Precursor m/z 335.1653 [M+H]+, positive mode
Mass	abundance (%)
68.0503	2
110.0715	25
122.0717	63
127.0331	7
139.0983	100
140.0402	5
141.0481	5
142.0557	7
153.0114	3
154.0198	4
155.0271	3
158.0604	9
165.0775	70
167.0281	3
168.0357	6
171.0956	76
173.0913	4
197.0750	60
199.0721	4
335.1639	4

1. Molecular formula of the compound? C15H22N6OS
2. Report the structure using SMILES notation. CCCc1nc(NC(=O)NCc2nnc3n2CCC3)sc1CC
3. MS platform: Bruker timsTOF Pro 2
4. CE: 20/40/60 eV combined
5. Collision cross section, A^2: 186.0
